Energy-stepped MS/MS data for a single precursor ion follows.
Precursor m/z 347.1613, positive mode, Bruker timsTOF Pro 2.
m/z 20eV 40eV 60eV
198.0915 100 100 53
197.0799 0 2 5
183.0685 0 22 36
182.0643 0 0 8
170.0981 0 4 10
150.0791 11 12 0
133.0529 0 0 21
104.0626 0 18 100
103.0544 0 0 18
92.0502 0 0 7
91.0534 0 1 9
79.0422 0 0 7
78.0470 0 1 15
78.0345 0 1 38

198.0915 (C13H12NO+) dominates at low energy and 104.0626 (C8H8+) at high energy.
adduct	[M+H]+
fragments	198.0915 C13H12NO+, 170.0981 C12H12N+, 150.0791 C6H8N5+, 133.0529 C6H5N4+, 104.0626 C8H8+, 103.0544 C8H7+, 78.0470 C6H6+, 78.0345 C5H4N+
formula	C19H18N6O
smiles	c1ccncc1Oc1ccc(C(C)Nc2ncnc3c2cnn3C)cc1
